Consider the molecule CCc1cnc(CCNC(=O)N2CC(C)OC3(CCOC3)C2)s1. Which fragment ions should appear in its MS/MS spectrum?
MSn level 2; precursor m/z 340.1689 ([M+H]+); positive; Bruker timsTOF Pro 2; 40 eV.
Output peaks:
(87.027,3)
(88.076,4)
(101.060,2)
(125.030,2)
(127.045,3)
(140.053,69)
(142.050,4)
(158.118,3)
(183.059,100)
(185.056,6)
Ion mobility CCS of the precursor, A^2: 184.9
